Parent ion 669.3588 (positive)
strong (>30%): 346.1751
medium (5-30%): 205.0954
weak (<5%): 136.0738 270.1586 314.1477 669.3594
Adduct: [2M+Na]+
Formula: C16H25N3O4
Precursor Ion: C32H50N6NaO8+
Smiles: O(C)CC1(C(=O)O)CCCN1C(=O)c1ccn(C(CC)CC)n1
Name: 2-(methoxymethyl)-1-[1-(pentan-3-yl)-1H-pyrazole-3-carbonyl]pyrrolidine-2-carboxylic acid
Instrument: Bruker timsTOF Pro 2
Collision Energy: 20/40/60 eV combined
Ccs: 251.8
